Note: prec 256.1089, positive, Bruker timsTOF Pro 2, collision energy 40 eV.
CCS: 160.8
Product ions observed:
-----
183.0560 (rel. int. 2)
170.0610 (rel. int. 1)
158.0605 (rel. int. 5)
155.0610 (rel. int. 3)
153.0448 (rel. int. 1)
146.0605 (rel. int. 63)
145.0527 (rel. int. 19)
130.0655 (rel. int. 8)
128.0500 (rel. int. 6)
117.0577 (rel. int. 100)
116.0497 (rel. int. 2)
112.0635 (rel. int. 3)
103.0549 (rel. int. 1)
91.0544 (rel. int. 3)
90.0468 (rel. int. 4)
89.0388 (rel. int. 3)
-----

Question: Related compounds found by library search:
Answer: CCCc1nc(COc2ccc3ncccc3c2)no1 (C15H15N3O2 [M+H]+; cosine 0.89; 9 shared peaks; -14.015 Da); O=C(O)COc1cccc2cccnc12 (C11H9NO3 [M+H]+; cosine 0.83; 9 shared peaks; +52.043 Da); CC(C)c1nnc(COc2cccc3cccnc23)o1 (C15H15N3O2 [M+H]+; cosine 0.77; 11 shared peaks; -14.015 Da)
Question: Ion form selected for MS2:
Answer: [M+H]+
Question: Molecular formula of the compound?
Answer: C14H13N3O2
Question: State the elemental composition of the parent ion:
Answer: C14H14N3O2+
Question: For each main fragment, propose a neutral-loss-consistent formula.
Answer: 146.0605 C9H8NO+, 145.0527 C9H7NO+, 117.0577 C8H7N+
Question: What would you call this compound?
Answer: 3-[(5-ethyl-1,3,4-oxadiazol-2-yl)methoxy]quinoline
Question: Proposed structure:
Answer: c1nc2ccccc2cc1OCc1nnc(CC)o1
